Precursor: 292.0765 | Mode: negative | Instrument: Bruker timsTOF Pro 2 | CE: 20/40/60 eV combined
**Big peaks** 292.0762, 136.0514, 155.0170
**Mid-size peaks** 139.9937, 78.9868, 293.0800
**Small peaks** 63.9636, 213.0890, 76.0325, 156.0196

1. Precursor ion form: [M-H]-
2. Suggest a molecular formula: C13H15N3O3S
3. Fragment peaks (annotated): 155.0170 C7H7O2S-; 136.0514 C6H6N3O-; 78.9868 CH3O2S-
4. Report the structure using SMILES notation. Cc1n[nH]c(C)c1NC(=O)c1ccc(S(C)(=O)=O)cc1
5. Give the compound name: N-(3,5-dimethyl-1H-pyrazol-4-yl)-4-methanesulfonylbenzamide
